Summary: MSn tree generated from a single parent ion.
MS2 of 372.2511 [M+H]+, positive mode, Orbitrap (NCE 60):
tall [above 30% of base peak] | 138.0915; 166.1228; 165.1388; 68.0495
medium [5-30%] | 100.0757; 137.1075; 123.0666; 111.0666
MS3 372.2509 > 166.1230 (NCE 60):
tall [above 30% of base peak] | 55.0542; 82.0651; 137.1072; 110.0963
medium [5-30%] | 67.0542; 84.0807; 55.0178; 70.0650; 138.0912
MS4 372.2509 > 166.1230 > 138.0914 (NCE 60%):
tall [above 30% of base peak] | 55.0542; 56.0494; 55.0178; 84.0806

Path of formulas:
C19H30N7O+ -(C9H14N6)-> C10H16NO+ -(C2H4)-> C8H12NO+
Based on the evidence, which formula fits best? C19H29N7O. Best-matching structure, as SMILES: Cc1cc(C)n(Cc2nnc(N3CCC(N4CCCCC4=O)CC3)n2C)n1.
